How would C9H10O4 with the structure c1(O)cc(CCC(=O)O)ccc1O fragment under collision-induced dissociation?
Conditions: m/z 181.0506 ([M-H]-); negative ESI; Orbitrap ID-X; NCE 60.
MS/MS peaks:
INTENSE (> 30 %) | 41.0029 [C2HO-] 59.0135 [C2H3O2-] 93.0342 [C6H5O-] 109.0291 [C6H5O2-]
MODERATE (5–30 %) | 108.0213 [C6H4O2-] 119.0499 [C8H7O-] 121.0292 [C7H5O2-] 135.0449 [C8H7O2-]
